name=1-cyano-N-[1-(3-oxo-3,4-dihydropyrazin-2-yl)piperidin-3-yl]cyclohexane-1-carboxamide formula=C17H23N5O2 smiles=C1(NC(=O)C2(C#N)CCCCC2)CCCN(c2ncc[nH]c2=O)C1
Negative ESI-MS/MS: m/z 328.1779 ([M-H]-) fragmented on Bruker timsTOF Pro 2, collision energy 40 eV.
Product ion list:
106.0670 (62), 108.0827 (73), 122.0347 (3), 148.0510 (7), 176.0836 (100), 219.0892 (29), 328.1805 (5)
